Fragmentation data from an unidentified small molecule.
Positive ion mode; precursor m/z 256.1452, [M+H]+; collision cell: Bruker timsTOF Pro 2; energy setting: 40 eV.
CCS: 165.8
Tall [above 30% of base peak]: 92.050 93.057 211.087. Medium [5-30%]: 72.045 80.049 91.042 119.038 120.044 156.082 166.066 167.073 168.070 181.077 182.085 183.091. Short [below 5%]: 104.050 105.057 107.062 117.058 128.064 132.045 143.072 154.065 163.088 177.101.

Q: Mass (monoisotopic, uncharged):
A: 255.1372
Q: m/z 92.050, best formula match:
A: C6H6N+
Q: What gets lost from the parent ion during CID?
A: C2H7N (dimethylamine or ethylamine) to 211.087
Q: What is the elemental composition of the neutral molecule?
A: C15H17N3O
Q: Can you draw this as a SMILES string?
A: c1cc(C(=O)N(C)C)ccc1NCc1ccncc1
